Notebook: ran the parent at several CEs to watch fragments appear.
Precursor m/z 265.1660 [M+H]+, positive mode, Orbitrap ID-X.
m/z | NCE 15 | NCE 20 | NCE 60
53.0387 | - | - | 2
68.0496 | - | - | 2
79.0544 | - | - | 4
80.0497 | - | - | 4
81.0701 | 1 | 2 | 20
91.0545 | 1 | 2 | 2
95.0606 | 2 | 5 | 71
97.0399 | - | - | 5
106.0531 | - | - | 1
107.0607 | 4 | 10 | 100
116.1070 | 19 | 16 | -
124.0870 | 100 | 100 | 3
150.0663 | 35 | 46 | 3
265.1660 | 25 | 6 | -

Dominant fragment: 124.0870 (C6H10N3+) at low energy, 107.0607 (C6H7N2+) at high energy.
fragments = 150.0663 C7H8N3O+, 124.0870 C6H10N3+, 116.1070 C6H14NO+, 107.0607 C6H7N2+, 95.0606 C5H7N2+, 81.0701 C6H9+
formula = C13H20N4O2
smiles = n1ccnc(CCNC(=O)NC2CCC(O)CC2)c1
